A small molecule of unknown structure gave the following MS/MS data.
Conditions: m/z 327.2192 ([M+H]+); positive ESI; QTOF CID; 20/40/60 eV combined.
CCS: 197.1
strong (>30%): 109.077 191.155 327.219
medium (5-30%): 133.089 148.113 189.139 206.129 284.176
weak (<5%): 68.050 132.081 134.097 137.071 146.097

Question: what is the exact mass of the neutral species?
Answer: 326.2107
Question: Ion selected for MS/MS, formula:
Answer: C19H27N4O+
Question: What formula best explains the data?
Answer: C19H26N4O
Question: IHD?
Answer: 9
Question: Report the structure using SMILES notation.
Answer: Cc1ccc(C)c(N2CCN(C(=O)Cc3c(C)n[nH]c3C)CC2)c1
